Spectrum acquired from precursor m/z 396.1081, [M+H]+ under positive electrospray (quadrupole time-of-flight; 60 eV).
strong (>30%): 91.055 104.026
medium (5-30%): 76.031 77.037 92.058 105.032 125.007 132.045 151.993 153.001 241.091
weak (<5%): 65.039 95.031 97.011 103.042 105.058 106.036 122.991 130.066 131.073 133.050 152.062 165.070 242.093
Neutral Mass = 395.1003
Precursor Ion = C19H20F2NO4S+
Fragments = 153.001 C7H5O2S+; 151.993 C7H4O2S+; 132.045 C5H7FNO2+; 130.066 C6H9FNO+; 105.058 C4H8FNO+; 91.055 C7H7+; 76.031 C6H4+
Formula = C19H19F2NO4S
Rdbe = 10
Smiles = O=C(c1cccc(S(=O)(=O)Cc2ccccc2)c1)N1CC(OCC(F)F)C1
